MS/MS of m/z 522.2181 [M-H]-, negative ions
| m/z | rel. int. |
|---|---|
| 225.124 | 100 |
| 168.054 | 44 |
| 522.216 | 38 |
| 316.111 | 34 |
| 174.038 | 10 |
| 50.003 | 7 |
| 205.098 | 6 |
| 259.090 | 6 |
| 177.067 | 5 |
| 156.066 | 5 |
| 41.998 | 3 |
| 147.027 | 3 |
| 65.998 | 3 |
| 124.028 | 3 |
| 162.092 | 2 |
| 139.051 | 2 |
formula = C27H33N5O4S
fragments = 316.111 C16H18N3O2S-, 259.090 C14H15N2OS-, 225.124 C11H17N2O3-, 205.098 C11H13N2O2-, 177.067 C9H9N2O2-, 174.038 C10H8NS-, 156.066 C7H10NO3-, 50.003 C3N-
diagnostic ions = 41.998 = cyanate
class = Carboxylic acids and derivatives / Amino acids, peptides, and analogues
smiles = Cc1ncsc1-c1ccc(CNC(=O)C2CC(O)CN2C(=O)C(NC(=O)C2(C#N)CC2)C(C)(C)C)cc1
instrument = Orbitrap ID-X, MSn scans merged into one pseudo-MS2
collision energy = merged NCE 20/30/40/60
